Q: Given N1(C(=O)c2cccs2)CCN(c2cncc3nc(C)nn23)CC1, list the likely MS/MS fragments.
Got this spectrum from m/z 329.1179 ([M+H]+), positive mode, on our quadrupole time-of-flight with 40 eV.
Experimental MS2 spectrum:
strong (>30%): 110.9902 [C5H3OS+] 180.0484 [C9H10NOS+]
medium (5-30%): 176.0935 [C8H10N5+] 329.1174 [C15H17N6OS+]
weak (<5%): 70.0650 [C4H8N+] 108.0557 123.0666 182.0455 [C9H4N5+]
CCS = 176.1
